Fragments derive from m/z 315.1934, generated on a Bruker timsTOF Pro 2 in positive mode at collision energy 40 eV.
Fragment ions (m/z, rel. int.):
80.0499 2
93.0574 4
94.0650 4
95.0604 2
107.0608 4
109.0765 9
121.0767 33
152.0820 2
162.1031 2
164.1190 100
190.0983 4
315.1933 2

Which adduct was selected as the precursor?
[M+H]+
MolecularFormula:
C16H22N6O
2D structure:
Cn1cc(CCNC(=O)N2CCN(c3ccncc3)CC2)cn1
